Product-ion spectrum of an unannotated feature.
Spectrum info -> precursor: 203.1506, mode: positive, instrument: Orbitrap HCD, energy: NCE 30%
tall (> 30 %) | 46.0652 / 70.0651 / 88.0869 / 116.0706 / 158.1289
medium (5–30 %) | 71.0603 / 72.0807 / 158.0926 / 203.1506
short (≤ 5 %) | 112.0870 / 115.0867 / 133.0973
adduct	[M+H]+
neutral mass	202.1430
fragments	88.0869 C3H10N3+; 70.0651 C4H8N+; 46.0652 C2H8N+
formula	C8H18N4O2
class	Amino acids, peptides, and analogues
np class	Amino acids and Peptides; Small peptides; Aminoacids
groups	carboxylic acid; primary amine; guanidine
name	(2S)-2-amino-5-[(N,N-dimethylcarbamimidoyl)amino]pentanoic acid
smiles	CN(C)C(N)=NCCCC(N)C(=O)O
reported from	Vicia faba, Caenorhabditis elegans
